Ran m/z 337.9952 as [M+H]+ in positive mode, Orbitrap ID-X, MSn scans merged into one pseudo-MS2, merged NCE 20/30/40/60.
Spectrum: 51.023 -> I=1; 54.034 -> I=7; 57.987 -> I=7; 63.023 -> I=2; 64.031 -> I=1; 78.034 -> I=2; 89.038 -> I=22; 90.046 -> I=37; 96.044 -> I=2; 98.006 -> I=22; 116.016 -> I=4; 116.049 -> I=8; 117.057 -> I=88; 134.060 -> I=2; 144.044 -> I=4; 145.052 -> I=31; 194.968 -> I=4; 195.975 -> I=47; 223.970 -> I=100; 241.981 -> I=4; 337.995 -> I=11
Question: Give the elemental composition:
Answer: C13H12BrN3OS
Question: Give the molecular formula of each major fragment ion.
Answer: 223.970 C9H7BrNO+; 195.975 C8H7BrN+; 145.052 C9H7NO+; 117.057 C8H7N+; 98.006 C4H4NS+
Question: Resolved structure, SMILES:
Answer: O=C(NCc1nccs1)c1cc(Br)cnc1C1CC1
